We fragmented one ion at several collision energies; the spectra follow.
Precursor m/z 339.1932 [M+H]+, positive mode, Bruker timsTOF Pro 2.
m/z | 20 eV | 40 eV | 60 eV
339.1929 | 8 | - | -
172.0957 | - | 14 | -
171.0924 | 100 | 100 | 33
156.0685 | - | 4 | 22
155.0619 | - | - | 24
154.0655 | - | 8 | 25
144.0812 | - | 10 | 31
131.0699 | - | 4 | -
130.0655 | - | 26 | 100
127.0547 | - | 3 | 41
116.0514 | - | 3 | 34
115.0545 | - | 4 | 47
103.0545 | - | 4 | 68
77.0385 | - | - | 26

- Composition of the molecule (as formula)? C18H22N6O
- What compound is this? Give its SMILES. COC1CN(Cc2cn(C)nc2-c2ccccc2)CC1c1c[nH]nn1
